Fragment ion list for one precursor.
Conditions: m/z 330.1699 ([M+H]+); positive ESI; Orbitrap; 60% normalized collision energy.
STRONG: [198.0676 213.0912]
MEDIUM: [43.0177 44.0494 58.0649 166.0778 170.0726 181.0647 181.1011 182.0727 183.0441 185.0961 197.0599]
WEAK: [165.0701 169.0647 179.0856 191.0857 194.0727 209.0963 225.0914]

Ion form [M+H]+; neutral M computed as 330.1699 - 1.0073 = 329.1626.
5 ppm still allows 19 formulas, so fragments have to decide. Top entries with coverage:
C19H23NO4 -0.3 ppm, 99%
C10H25FN5O4P -0.6 ppm, 49%
C9H21F2N7O4 +1.0 ppm, 41%
C12H20FN7O3 +4.4 ppm, 93%
Best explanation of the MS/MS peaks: C19H23NO4 (-0.3 ppm, RDBE 9).
Peak-by-peak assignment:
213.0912 C14H13O2+, loss of C5H11NO2
198.0676 C13H10O2+, loss of C6H14NO2
185.0961 C13H13O+, loss of C6H11NO3
183.0441 C12H7O2+, loss of C7H17NO2
182.0727 C13H10O+, loss of C6H14NO3
181.0647 C13H9O+, loss of C6H15NO3
166.0778 C13H10+, loss of C6H14NO4
58.0649 C3H8N+, loss of C16H16O4
44.0494 C2H6N+, loss of C17H18O4
It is O-Acetylgalanthamine, C19H23NO4; SMILES string COc1ccc2c3c1OC1CC(OC(C)=O)C=CC31CCN(C)C2.
